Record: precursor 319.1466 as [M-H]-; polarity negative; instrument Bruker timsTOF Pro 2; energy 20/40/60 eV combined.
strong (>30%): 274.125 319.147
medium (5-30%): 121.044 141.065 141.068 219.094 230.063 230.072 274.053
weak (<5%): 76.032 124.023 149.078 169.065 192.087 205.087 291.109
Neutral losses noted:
CH3NO (formamide (or NH3 + CO)) to 274.125
Which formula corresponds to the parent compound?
C17H21FN2O3
What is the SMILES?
C1CCN(C(=O)C2(c3cccc(F)c3)CCC2)CC1(O)C(N)=O
